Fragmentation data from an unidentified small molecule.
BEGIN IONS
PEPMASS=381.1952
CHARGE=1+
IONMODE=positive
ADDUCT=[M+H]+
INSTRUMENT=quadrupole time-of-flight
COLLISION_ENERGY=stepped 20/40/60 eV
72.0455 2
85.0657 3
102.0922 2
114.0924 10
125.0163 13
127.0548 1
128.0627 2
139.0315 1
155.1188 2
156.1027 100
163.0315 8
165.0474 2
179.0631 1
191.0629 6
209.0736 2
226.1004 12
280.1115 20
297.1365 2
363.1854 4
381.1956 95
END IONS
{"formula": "C20H29ClN2O3", "smiles": "CC(C)(C)C(=O)NCCC(=O)NCC1(c2ccc(Cl)cc2)CCOCC1"}
